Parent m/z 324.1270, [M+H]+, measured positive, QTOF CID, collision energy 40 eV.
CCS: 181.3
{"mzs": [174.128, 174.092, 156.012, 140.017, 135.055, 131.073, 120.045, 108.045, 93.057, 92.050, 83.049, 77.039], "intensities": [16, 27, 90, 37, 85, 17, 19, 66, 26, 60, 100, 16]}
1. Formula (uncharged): C16H21NO4S
2. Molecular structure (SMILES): CC1CC1C(=O)Nc1ccc(S(=O)(=O)CC2CCCO2)cc1
